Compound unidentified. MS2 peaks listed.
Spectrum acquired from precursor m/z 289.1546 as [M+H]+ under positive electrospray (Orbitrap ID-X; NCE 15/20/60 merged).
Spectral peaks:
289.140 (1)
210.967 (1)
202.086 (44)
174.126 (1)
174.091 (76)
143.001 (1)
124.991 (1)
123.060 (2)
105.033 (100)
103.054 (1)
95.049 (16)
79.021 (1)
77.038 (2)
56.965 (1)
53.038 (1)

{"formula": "C16H20N2O3", "smiles": "O=C(C1CCCN1C(=O)c1ccccc1)N1CCOCC1"}
